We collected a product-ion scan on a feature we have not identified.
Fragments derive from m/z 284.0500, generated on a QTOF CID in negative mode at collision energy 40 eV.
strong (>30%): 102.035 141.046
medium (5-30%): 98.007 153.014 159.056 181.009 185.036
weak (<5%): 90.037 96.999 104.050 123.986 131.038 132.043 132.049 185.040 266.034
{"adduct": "[M-H]-", "neutral_mass": "285.0572", "fragments": "185.036 C10H5N2O2-; 181.009 C7H5N2O2S-; 159.056 C9H7N2O-; 153.014 C6H5N2OS-; 141.046 C9H5N2-; 102.035 C7H4N-; 98.007 C4H4NS-", "formula": "C14H11N3O2S", "groups": "amide; nitrile; benzene ring; thiophene", "smiles": "C(NC(=O)c1ccc(C#N)cc1)C(=O)Nc1ccsc1", "name": "2-[(4-cyanophenyl)formamido]-N-(thiophen-3-yl)acetamide"}
